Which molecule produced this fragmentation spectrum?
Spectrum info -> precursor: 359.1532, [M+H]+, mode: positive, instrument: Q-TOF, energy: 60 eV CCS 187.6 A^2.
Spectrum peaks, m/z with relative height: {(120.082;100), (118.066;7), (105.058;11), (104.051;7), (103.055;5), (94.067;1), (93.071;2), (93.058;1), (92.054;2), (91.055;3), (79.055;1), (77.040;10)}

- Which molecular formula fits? C20H23ClN2O2
- Enter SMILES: CN(CC(=O)N1CCC(Oc2ccccc2Cl)CC1)c1ccccc1
